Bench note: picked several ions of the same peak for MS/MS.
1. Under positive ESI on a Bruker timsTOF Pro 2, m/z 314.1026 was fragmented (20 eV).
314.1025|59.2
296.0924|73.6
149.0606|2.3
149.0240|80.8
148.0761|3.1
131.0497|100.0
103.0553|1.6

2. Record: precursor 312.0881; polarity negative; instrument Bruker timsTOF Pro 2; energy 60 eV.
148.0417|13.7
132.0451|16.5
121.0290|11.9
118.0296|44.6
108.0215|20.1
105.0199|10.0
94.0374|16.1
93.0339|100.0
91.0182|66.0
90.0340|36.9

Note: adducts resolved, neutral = 313.0953 from 314.1026 as [M+H]+; 313.0954 from 312.0881 as [M-H]-.
1. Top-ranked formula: C17H15NO5
2. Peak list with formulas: from the [M-H]- precursor, 118.0296 C7H4NO-; 108.0215 C6H4O2-; 93.0339 C6H5O-; 91.0182 C6H3O-; 90.0340 C6H4N-
3. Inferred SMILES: O=C(O)c1ccc(CCNC(=O)c2cccc3c2OCO3)cc1
